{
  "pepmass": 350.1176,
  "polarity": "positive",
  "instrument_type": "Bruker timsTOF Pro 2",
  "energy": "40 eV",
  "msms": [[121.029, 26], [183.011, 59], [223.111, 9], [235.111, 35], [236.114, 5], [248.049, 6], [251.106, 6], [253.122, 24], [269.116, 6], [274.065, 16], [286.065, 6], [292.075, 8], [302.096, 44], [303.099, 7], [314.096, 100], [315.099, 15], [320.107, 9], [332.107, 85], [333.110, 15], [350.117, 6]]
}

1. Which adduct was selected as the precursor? [M+H]+
2. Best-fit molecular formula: C16H19N3O4S
3. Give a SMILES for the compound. CS(=O)(=O)c1ccc(C(=O)Nc2cc(C3CCOCC3)[nH]n2)cc1
4. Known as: 4-methanesulfonyl-N-[5-(oxan-4-yl)-1H-pyrazol-3-yl]benzamide
